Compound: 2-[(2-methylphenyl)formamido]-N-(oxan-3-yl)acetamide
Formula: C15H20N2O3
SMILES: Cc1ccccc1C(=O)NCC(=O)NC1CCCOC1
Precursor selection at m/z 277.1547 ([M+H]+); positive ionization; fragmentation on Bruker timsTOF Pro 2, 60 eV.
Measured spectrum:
91.054 <100> C7H7+
119.049 <14> C8H7O+
65.039 <6> C5H5+
Ion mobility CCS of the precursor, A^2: 168.4
